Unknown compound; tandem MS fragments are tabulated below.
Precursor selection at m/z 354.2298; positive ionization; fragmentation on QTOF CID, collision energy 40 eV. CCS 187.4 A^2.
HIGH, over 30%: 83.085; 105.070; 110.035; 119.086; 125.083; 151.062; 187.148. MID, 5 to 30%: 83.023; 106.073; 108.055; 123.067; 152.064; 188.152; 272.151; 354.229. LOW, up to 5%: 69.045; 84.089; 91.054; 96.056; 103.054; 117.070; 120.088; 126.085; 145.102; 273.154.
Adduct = [M+H]+
Neutral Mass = 353.2216
Precursor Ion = C20H28N5O+
Fragments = 187.148 C14H19+, 151.062 C6H7N4O+, 125.083 C5H9N4+, 105.070 C8H9+, 83.085 C6H11+
Diagnostic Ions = 91.054 = benzyl/tropylium
Formula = C20H27N5O
Rdbe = 10
Groups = urea; benzene ring
Name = N-[2-(4-cyclohexylphenyl)ethyl]-5H,6H,7H,8H-[1,2,4]triazolo[1,5-a]pyrazine-7-carboxamide
Smiles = O=C(NCCc1ccc(C2CCCCC2)cc1)N1CCn2ncnc2C1
